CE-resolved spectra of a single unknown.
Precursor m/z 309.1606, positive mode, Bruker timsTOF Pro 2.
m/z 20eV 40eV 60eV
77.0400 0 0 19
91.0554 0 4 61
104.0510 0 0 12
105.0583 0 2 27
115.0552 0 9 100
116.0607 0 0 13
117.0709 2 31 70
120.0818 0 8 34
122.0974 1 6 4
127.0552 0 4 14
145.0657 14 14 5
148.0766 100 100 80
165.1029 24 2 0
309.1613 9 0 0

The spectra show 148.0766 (C9H10NO+) as the strongest signal at low energy, with 115.0552 (C9H7+) taking its place at high energy.
Which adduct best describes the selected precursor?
[M+H]+
Formula:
C19H20N2O2
In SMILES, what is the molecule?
CN(C)c1ccc(C(=O)NCCc2cc3ccccc3o2)cc1
Identify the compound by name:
N-[2-(1-benzofuran-2-yl)ethyl]-4-(dimethylamino)benzamide
